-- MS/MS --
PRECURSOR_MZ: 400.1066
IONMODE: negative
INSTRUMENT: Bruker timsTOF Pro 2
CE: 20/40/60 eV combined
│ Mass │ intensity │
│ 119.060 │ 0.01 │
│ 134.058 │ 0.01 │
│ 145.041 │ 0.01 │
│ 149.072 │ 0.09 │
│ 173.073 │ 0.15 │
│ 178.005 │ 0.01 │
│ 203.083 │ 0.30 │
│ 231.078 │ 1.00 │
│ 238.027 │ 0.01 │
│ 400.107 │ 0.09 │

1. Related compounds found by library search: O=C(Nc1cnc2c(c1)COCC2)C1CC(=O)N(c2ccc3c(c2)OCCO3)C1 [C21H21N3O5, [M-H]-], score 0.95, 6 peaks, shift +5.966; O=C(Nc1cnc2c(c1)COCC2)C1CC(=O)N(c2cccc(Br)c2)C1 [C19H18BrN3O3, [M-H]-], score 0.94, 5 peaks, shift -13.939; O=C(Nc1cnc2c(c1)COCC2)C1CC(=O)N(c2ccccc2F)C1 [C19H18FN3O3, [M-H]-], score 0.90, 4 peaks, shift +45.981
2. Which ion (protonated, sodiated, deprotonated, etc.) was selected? [M-H]-
3. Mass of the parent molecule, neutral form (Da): 401.1142
4. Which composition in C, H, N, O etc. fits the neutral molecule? C20H20ClN3O4
5. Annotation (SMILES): COc1ccc(Cl)cc1N1CC(C(=O)Nc2cnc3c(c2)COCC3)CC1=O
